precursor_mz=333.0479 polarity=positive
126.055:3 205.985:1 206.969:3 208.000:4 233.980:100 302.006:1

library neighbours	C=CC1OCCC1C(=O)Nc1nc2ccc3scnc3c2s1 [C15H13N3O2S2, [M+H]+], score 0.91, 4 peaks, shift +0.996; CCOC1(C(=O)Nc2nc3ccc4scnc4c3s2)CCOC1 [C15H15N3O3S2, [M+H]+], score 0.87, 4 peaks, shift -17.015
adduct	[M+H]+
formula	C14H12N4O2S2
fragments	233.980 C9H4N3OS2+; 208.000 C8H6N3S2+; 126.055 C6H8NO2+
groups	amide, benzene ring, thiazole
smiles	CNC(=O)C1(C(=O)Nc2nc3ccc4scnc4c3s2)CC1
instrument	Bruker timsTOF Pro 2
collision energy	40 eV
ccs	175.6
